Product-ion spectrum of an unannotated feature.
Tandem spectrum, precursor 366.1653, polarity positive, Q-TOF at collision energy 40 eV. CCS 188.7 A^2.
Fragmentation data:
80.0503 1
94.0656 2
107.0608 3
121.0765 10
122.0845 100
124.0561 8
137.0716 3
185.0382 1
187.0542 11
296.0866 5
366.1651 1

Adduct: [M+H]+
Formula: C18H24FN3O2S
Rdbe: 8
Groups: aniline nitrogen; sulfonamide; benzene ring; pyridine; aryl fluoride
Smiles: c1cc(N(CC(C)(C)C)S(=O)(=O)c2ccc(N(C)C)nc2)ccc1F
